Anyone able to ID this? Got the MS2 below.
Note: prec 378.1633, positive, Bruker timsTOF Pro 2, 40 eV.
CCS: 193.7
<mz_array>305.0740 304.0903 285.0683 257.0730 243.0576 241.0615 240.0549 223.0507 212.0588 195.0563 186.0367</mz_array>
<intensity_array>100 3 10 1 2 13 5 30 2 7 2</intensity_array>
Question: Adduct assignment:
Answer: [M+H]+
Question: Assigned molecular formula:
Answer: C19H21F2N3O3
Question: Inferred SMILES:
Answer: CC(C)(C)NC(=O)c1ccccc1NC(=O)c1ccnc(OCC(F)F)c1
